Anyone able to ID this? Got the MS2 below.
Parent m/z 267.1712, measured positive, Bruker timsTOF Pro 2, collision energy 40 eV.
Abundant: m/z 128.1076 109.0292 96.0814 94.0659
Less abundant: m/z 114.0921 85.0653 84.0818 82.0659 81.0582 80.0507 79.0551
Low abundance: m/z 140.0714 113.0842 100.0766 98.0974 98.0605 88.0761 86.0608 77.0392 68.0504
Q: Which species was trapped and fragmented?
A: [M+H]+
Q: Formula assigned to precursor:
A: C14H23N2O3+
Q: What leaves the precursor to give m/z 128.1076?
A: C7H9NO2
Q: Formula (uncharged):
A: C14H22N2O3
Q: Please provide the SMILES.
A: COC1CC(CN(C)C(=O)c2ccc(C)o2)N(C)C1
